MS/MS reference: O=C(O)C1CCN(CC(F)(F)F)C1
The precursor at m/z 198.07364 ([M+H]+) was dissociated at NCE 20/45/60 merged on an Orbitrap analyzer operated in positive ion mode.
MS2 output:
41.03842 3 C3H5+
42.03365 3 C2H4N+
45.03330 2 C2H5O+
55.05399 3 C4H7+
69.03316 13 C4H5O+
80.04914 2 C5H6N+
92.03032 10 C3H4F2N+
110.02089 31 C3H3F3N+
112.03655 18 C3H5F3N+
150.05230 6 C6H7F3N+
152.06795 44 C6H9F3N+
162.05234 2 C7H7F3N+
180.06316 13 C7H9F3NO+
198.07358 100 C7H11F3NO2+
